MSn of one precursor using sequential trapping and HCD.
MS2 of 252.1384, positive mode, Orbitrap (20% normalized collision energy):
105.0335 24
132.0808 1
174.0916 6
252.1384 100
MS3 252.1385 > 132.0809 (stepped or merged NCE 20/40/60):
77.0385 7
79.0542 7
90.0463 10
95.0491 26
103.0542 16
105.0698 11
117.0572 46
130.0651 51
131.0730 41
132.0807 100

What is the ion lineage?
C17H18NO+ -(C8H8O)-> C9H10N+
Q: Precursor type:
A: [M+H]+
Q: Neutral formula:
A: C17H17NO
Q: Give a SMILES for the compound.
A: Cc1ccc(C)c(NC=CC(=O)c2ccccc2)c1
